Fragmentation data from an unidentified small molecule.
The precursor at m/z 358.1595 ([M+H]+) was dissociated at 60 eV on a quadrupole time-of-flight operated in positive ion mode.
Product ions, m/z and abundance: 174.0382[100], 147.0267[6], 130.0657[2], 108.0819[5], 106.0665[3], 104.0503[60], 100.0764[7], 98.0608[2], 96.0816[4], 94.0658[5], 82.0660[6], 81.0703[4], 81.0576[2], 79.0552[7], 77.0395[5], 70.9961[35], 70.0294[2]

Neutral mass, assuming [M+H]+: 358.1595 - 1.0073 = 357.1522 Da.
Got 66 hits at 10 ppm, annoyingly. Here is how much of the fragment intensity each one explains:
C12H23N9S2 +1.2 ppm, 100%
C19H23N3O2S +3.2 ppm, 100%
C21H21F2NO2 -5.1 ppm, 100%
Product-ion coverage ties C19H23N3O2S with C12H23N9S2; formula assigned as C19H23N3O2S (+3.2 ppm, RDBE 10).
Can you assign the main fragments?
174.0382 C10H8NS+, loss of C9H16N2O2
108.0819 C7H10N+, loss of C12H14N2O2S
104.0503 C7H6N+, loss of C12H18N2O2S
100.0764 C5H10NO+, loss of C14H14N2OS; methylene-morpholinium
96.0816 C6H10N+, loss of C13H14N2O2S
94.0658 C6H8N+, loss of C13H16N2O2S
82.0660 C5H8N+, loss of C14H16N2O2S
79.0552 C6H7+, loss of C13H17N3O2S
77.0395 C6H5+, loss of C13H19N3O2S; phenyl
Best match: CC1(C2CC2)CN(C(=O)NCc2csc(-c3ccccc3)n2)CCO1 [C19H23N3O2S]
